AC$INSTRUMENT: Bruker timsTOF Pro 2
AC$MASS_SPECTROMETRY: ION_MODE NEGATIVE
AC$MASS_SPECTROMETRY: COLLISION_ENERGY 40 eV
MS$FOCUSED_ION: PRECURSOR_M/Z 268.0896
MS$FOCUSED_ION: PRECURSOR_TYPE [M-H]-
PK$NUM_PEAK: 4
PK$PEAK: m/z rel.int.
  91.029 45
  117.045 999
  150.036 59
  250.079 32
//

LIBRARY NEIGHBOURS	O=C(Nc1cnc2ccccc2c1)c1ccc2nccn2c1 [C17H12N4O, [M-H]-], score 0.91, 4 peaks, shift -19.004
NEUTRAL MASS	269.0964
FORMULA	C15H12FN3O
FRAGMENTS	250.079 C15H9FN3-; 150.036 C8H5FNO-; 117.045 C7H5N2-
NEUTRAL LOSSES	H2O (water) to 250.079
SMILES	Cc1cc(F)ccc1NC(=O)c1ccc2nccn2c1
NAME	N-(4-fluoro-2-methylphenyl)imidazo[1,2-a]pyridine-6-carboxamide
